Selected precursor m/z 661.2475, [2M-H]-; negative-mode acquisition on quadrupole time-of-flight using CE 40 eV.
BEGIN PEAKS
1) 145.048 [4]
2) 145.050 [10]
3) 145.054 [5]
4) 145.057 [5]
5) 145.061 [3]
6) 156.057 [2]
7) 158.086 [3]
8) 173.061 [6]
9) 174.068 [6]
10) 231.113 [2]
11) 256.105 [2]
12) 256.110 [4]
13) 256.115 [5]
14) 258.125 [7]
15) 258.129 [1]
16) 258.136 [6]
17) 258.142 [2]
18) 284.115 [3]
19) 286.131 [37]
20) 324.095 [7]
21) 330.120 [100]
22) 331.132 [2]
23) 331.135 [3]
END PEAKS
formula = C15H17N5O4
smiles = O=C(O)CN(C(=O)c1ccc(-n2cnnn2)cc1)C1CCOCC1
name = 2-[N-(oxan-4-yl)-1-[4-(1H-1,2,3,4-tetrazol-1-yl)phenyl]formamido]acetic acid
